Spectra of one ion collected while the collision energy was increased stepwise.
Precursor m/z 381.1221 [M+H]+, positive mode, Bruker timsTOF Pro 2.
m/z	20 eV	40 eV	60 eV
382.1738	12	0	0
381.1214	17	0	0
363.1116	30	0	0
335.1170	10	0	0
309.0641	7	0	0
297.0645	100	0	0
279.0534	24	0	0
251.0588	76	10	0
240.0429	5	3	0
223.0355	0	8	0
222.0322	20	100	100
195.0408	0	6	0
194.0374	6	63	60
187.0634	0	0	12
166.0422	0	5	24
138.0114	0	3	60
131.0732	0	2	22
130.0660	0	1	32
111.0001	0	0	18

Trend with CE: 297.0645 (C13H14ClN2O4+) dominant early, 222.0322 (C11H9ClNO2+) dominant late.
{"fragments": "363.1116 C18H20ClN2O4+; 297.0645 C13H14ClN2O4+; 279.0534 C13H12ClN2O3+; 251.0588 C12H12ClN2O2+; 222.0322 C11H9ClNO2+; 194.0374 C10H9ClNO+; 166.0422 C9H9ClN+; 138.0114 C7H5ClN+", "formula": "C18H21ClN2O5", "name": "2-{1-[1-(4-chlorophenyl)-2-oxopyrrolidin-3-yl]-N-(oxan-4-yl)formamido}acetic acid", "smiles": "C(=O)(O)CN(C(=O)C1CCN(c2ccc(Cl)cc2)C1=O)C1CCOCC1"}
